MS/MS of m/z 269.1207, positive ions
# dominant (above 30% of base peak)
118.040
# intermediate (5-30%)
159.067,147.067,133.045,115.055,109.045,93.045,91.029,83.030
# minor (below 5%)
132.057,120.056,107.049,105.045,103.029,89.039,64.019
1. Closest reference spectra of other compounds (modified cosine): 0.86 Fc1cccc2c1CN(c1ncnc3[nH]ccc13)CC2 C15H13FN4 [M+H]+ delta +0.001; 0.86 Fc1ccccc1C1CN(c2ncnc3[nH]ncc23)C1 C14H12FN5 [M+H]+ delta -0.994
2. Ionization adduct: [M+H]+
3. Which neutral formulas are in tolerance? C14H20O3S (+0.4 ppm), C15H13FN4 (+3.7 ppm), C9H15F3N4O2 (-4.8 ppm), C13H23Cl2F (-9.9 ppm); 20 CHNOPSFCl formulas within 10 ppm
4. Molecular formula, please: C15H13FN4
5. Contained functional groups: benzene ring, pyrimidine, aryl fluoride
6. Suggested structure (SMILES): Fc1ccccc1C1CN(c2ncnc3[nH]ccc23)C1
7. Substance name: 3-(2-fluorophenyl)-1-{7H-pyrrolo[2,3-d]pyrimidin-4-yl}azetidine
8. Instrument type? Bruker timsTOF Pro 2
9. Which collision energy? 60 eV
10. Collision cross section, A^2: 160.3
